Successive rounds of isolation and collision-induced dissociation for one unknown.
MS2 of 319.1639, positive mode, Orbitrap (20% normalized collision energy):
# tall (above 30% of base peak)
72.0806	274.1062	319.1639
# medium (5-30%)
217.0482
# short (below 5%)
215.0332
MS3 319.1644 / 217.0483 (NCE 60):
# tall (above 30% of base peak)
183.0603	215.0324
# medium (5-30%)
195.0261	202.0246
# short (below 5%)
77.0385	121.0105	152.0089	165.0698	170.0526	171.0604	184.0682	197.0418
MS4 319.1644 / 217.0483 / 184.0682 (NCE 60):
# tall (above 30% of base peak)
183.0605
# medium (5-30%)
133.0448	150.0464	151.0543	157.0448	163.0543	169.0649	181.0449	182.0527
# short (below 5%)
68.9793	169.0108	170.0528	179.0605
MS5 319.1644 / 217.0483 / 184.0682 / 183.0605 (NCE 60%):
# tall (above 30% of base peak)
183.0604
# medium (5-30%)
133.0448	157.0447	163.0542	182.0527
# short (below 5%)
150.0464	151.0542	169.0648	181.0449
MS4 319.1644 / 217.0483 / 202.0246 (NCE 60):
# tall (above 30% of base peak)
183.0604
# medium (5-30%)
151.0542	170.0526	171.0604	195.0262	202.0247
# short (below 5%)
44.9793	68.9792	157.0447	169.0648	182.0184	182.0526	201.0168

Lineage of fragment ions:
C18H24FN2S+, minus C5H14N2 gives C13H10FS+, minus HS gives C13H9F+, minus H gives C13H8F+
C18H24FN2S+, minus C5H14N2 gives C13H10FS+, minus CH3 gives C12H7FS+
Identify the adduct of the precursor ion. [M+H]+
What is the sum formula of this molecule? C18H23FN2S
Deduced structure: CN(C)CCN(C)Cc1ccccc1Sc1ccccc1F
